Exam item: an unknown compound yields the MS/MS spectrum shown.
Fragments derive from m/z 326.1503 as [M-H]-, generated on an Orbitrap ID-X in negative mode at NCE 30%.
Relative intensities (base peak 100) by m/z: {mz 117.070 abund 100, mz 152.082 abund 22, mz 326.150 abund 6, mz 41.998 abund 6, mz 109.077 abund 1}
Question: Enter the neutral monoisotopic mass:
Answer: 327.1583
Question: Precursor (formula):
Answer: C18H20N3O3-
Question: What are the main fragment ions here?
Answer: 152.082 C7H10N3O-; 117.070 C9H9-; 41.998 CNO-
Question: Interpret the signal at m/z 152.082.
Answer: C7H10N3O-
Question: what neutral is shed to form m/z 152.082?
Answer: C11H10O2
Question: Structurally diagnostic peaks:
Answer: 41.998 = cyanate
Question: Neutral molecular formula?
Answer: C18H21N3O3
Question: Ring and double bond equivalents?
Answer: 10
Question: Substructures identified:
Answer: carboxylic acid, amide, benzene ring, pyrrolidine, pyrazole
Question: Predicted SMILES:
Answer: CC(C)n1ccc(C(=O)N2CC(C(=O)O)C(c3ccccc3)C2)n1
